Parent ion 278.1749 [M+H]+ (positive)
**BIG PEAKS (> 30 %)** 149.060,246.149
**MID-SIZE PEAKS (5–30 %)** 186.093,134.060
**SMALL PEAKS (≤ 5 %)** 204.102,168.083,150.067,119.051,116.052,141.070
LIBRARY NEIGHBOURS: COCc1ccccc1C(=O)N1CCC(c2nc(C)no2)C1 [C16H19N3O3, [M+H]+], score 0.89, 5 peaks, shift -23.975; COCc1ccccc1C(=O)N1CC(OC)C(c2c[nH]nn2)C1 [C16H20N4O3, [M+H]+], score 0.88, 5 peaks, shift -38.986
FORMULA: C16H23NO3
SMILES: COCc1ccccc1C(=O)NC1CC(OC(C)C)C1
INSTRUMENT: Bruker timsTOF Pro 2
COLLISION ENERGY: 20 eV
CCS: 165.1
